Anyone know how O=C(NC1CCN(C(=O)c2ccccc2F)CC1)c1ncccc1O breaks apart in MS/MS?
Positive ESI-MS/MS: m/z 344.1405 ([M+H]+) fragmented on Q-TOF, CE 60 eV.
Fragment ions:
>30%:
95.0298 [C6H4F+]	123.0249 [C7H4FO+]
5-30%:
75.0238
<5%:
74.0160	94.0294
CCS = 171.7
